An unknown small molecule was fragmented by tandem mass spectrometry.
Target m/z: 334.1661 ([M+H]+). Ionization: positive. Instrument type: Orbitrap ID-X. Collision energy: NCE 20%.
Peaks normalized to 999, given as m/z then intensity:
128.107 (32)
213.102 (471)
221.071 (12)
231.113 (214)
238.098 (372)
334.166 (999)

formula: C19H19N5O
smiles: c1ncccc1C=NNC(=O)c1cccc(Cn2nc(C)cc2C)c1
